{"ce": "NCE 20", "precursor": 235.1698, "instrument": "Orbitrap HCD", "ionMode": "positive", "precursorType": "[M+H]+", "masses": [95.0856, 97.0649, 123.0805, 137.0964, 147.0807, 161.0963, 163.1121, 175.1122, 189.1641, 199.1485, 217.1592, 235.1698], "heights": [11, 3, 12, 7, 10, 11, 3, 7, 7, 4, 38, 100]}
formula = C15H22O2
np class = Terpenoids; Sesquiterpenoids
smiles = C1(O)CCC2=CC(=O)C(=C(C)C)CC2(C)C1C
name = Isopetasol
main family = Asteraceae
